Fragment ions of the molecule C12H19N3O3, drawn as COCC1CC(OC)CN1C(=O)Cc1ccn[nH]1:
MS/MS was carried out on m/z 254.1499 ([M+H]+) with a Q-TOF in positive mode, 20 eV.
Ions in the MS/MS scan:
(81.045,0.14)
(114.092,0.49)
(146.118,0.92)
(190.098,0.09)
(222.124,1.00)
(254.150,0.60)
